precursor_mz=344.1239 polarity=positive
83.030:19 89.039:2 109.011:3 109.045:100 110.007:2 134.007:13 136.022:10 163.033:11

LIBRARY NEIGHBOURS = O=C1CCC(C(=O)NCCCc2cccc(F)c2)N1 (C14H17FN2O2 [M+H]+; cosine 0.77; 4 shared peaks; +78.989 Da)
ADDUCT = [M+H]+
NEUTRAL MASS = 343.1155
FORMULA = C18H18FN3OS
DIAGNOSTIC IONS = 109.045 = fluorobenzyl
RDBE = 11
SMILES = CCN(Cc1cccc(F)c1)C(=O)Cn1ccc(-c2ccsc2)n1
INSTRUMENT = Bruker timsTOF Pro 2
COLLISION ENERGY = 60 eV
CCS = 183.1
